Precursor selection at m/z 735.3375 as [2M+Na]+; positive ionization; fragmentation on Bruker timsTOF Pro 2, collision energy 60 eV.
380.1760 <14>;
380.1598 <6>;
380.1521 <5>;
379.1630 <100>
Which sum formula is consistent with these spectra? C20H24N2O4
Assign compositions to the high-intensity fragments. 379.1630 C20H24N2NaO4+
